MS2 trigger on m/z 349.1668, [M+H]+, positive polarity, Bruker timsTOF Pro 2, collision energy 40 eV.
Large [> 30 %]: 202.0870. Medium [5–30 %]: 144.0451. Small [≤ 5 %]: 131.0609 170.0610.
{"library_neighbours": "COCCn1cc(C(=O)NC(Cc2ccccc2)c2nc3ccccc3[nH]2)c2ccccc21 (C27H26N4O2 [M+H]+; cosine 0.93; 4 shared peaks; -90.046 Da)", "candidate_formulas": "C14H25ClF4N2O (+1.1 ppm), C12H22ClFN8O (+1.8 ppm), C20H20N4O2 (+2.6 ppm), C14H28ClF3N2S (-5.3 ppm); 60 CHNOPSFCl formulas within 10 ppm", "formula": "C20H20N4O2", "precursor_ion": "C20H21N4O2+", "fragments": "202.0870 C12H12NO2+, 144.0451 C9H6NO+, 131.0609 C8H7N2+", "rdbe": "13", "smiles": "COCCn1cc(C(=O)NCc2cn3ccccc3n2)c2ccccc21", "name": "N-({imidazo[1,2-a]pyridin-2-yl}methyl)-1-(2-methoxyethyl)-1H-indole-3-carboxamide"}
